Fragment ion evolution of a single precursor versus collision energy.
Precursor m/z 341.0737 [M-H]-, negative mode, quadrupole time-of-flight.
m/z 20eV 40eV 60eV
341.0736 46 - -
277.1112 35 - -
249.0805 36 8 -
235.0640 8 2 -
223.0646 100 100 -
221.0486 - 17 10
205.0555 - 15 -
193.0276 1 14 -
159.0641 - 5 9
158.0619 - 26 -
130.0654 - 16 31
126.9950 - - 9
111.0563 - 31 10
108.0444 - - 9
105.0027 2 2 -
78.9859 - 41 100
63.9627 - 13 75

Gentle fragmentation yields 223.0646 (C11H12ClN2O-) as the main ion, while stronger fragmentation makes 78.9859 (CH3O2S-) the main ion.
{"fragments": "277.1112 C15H18ClN2O-; 249.0805 C13H14ClN2O-; 223.0646 C11H12ClN2O-; 221.0486 C11H10ClN2O-; 158.0619 C10H8NO-; 130.0654 C9H8N-; 111.0563 C5H7N2O-; 78.9859 CH3O2S-", "formula": "C15H19ClN2O3S", "smiles": "O=C(CN1CCS(=O)(=O)CC1)NC1(c2cccc(Cl)c2)CC1"}
